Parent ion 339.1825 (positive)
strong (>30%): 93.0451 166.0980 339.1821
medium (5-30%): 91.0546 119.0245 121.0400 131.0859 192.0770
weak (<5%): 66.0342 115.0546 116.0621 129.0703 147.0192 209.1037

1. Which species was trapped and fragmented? [M+H-H2O]+
2. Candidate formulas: C16H33FO3S2 (+0.8 ppm), C19H24N4O3 (+2.7 ppm), C12H21FN10O2 (+7.0 ppm), C16H26ClFN6 (-9.4 ppm); 48 CHNOPSFCl formulas within 10 ppm
3. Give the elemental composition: C19H24N4O3
4. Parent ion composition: C19H23N4O2+
5. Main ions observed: 166.0980 C8H12N3O+; 93.0451 C5H5N2+; 91.0546 C7H7+
6. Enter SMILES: CN1CCCC(CNC(=O)c2cccc3c2OCO3)C1c1ccnn1C
7. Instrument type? Bruker timsTOF Pro 2
8. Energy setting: stepped 20/40/60 eV
9. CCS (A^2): 185.8
